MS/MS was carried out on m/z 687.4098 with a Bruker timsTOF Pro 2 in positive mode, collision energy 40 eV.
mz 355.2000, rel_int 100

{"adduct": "[2M+Na]+", "formula": "C19H28N2O3"}
